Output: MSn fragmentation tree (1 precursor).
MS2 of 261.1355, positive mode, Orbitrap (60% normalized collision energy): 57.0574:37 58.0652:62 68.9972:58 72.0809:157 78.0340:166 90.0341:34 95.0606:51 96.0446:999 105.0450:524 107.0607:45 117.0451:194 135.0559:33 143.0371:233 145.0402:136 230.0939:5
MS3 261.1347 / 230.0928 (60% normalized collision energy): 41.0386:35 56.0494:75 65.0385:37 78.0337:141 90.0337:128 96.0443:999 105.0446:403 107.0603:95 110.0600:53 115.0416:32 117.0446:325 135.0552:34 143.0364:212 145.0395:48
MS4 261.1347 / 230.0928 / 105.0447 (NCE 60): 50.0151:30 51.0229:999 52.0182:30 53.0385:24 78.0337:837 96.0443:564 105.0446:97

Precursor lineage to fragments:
C13H17N4O2+, minus CH5N gives C12H12N3O2+, minus C6H7NO2 gives C6H5N2+
{"adduct": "[M+H]+", "formula": "C13H16N4O2", "smiles": "CNC(C)CNC(=O)c1cc(-c2ccccn2)no1"}
